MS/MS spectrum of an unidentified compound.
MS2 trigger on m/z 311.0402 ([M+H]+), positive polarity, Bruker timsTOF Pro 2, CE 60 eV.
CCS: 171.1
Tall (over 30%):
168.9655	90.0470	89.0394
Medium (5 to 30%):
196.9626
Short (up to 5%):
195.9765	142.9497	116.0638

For [M+H]+ the neutral molecule weighs 311.0402 - 1.0073 = 310.0329.
The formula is C13H15BrN2O2 (+4.0 ppm, RDBE 7).
Fragment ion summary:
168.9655 C7H6Br+, loss of C6H10N2O2
90.0470 C7H6+, loss of C6H10BrN2O2
89.0394 C7H5+, loss of C6H11BrN2O2
Structure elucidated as Cc1cc(Br)cc(C(=O)NC2CCC(=O)NC2)c1; its formula is C13H15BrN2O2.
